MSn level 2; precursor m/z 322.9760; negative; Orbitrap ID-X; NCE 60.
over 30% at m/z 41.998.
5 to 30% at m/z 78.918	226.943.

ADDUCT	[M-H]-
FORMULA	C9H8BrF3N4O
FRAGMENTS	226.943 C5H3BrF3N2-, 78.918 Br-, 41.998 CNO-
SMILES	Cc1c(Br)c(C(F)(F)F)nn1CC(=O)NCC#N
